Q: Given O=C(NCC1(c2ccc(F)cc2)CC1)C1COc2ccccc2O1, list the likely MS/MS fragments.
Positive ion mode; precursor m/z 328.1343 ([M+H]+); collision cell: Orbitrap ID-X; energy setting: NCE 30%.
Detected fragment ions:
strong (>30%): 135.044 [C8H7O2+] 149.076 [C10H10F+] 166.103 [C10H13FN+]
medium (5-30%): 107.049 [C7H7O+] 109.045 [C7H6F+]
